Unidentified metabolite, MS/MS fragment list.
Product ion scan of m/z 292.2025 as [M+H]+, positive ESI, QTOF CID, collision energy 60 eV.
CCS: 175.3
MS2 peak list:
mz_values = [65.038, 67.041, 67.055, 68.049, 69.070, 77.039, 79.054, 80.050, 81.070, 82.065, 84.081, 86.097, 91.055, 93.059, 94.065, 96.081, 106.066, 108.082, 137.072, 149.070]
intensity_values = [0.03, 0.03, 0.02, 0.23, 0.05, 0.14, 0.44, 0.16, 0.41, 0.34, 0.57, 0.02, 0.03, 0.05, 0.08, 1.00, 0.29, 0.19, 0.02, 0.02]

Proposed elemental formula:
C16H25N3O2
Does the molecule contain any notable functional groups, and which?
alcohol; urea; piperidine
SMILES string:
O=C(NC1CCC(O)CC1)N1CCC(n2cccc2)CC1
